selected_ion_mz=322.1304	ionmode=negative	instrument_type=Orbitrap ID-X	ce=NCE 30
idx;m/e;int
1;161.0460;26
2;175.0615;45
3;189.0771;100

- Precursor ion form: [M-H]-
- Determine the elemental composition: C17H17N5O2
- Index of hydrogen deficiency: 12
- Any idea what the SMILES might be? O=C(Cn1cnc2nc3n(c2c1=O)CCC3)NCc1ccccc1
